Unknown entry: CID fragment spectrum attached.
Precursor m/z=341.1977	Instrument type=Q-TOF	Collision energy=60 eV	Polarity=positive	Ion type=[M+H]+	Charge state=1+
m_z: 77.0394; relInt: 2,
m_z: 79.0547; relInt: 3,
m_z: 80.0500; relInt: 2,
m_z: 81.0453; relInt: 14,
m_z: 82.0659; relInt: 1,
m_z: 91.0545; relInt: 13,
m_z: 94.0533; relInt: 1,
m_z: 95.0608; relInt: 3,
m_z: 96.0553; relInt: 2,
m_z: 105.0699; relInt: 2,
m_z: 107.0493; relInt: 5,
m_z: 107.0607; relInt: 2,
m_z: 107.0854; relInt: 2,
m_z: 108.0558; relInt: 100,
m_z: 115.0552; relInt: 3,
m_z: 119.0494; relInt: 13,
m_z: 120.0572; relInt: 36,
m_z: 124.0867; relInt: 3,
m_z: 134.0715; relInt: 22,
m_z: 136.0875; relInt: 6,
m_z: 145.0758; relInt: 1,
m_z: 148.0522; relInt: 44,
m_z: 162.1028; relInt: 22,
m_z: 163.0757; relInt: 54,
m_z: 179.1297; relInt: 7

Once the [M+H]+ adduct is accounted for, M = 341.1977 - 1.0073 = 340.1904 Da.
formula_candidates=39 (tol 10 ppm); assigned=C19H24N4O2; error=+1.5 ppm; rdbe=10
Diagnostic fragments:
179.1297 C9H15N4+, loss of C10H10O2
163.0757 C10H11O2+, loss of C9H14N4
162.1028 C9H12N3+, loss of C10H13NO2
134.0715 C7H8N3+, loss of C12H17NO2
120.0572 C6H6N3+, loss of C13H19NO2
119.0494 C8H7O+, loss of C11H18N4O
108.0558 C5H6N3+, loss of C14H19NO2
91.0545 C7H7+, loss of C12H18N4O2; benzyl/tropylium
81.0453 C4H5N2+, loss of C15H20N2O2
Likely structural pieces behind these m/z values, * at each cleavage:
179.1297 *NC1CCN(c2cccnn2)CC1
163.0757 *C(=O)c1ccc(C(C)C)cc1O
162.1028 *C1CCN(c2cccnn2)CC1
81.0453 *c1cccnn1
The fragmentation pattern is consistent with c1(N2CCC(NC(=O)c3ccc(C(C)C)cc3O)CC2)cccnn1, formula C19H24N4O2.
